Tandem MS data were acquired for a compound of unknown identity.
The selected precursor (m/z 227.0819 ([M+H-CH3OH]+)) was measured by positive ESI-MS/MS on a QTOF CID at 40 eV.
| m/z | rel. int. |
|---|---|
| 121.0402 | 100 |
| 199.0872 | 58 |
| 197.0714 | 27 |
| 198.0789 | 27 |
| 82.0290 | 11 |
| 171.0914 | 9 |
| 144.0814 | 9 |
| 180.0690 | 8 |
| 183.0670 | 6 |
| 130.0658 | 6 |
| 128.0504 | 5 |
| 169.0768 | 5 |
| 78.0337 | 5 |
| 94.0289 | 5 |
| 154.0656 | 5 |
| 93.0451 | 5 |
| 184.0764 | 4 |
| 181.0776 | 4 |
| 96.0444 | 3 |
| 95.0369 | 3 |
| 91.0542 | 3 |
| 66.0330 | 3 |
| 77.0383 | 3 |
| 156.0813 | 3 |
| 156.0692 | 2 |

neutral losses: CO (carbon monoxide) to 199.0872, CH2O (formaldehyde) to 197.0714
formula: C14H14N2O3
smiles: COC(C(=O)Nc1cnccc1O)c1ccccc1
